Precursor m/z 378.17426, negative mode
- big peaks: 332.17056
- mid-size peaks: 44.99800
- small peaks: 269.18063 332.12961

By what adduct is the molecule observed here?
[M+HCOO]-
What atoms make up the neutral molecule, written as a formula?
C19H27NO2S
Losses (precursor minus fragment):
CH2O2 (formic acid from the adduct) to 332.17056
Molecule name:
N-[3-(methanesulfinylmethyl)phenyl]-decahydronaphthalene-2-carboxamide
Structure, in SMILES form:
C1CCCC2CCC(C(=O)Nc3cccc(C[S+](C)[O-])c3)CC12
Which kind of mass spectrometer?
Orbitrap ID-X
Which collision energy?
NCE 15%
